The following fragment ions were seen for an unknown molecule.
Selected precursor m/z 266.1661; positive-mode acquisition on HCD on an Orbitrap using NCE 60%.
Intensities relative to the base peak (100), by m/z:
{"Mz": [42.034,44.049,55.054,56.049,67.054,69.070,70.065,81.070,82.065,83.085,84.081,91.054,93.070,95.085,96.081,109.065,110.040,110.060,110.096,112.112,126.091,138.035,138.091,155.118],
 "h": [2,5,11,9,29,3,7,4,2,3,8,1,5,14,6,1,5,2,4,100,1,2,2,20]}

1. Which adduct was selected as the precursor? [M+H]+
2. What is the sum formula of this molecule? C14H20FN3O
3. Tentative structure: NCCC1CCN(C(=O)Nc2cccc(F)c2)CC1
